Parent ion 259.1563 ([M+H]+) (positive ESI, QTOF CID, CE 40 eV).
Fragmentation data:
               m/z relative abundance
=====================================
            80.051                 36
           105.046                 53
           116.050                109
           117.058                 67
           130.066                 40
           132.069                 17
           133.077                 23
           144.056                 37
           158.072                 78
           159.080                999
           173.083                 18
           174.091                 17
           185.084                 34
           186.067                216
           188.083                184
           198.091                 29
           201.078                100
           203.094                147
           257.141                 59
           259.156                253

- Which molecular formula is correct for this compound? C14H18N4O
- Suggested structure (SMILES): CC(C)CNC(=O)c1cn(C)nc1-c1ccncc1
- Identify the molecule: 1-methyl-N-(2-methylpropyl)-3-(pyridin-4-yl)-1H-pyrazole-4-carboxamide
